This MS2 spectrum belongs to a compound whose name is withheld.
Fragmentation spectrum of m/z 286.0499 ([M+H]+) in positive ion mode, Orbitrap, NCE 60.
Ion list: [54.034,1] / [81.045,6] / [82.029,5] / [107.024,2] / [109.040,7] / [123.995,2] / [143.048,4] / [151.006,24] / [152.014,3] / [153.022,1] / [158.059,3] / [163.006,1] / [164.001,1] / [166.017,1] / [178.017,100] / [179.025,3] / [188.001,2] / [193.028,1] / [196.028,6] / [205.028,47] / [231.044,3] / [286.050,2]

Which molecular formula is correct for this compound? C13H8ClN5O. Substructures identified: aniline nitrogen, benzene ring, furan, pyrimidine, aryl chloride. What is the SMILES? Nc1nc2ccc(Cl)cc2c2nc(-c3ccco3)nn12.
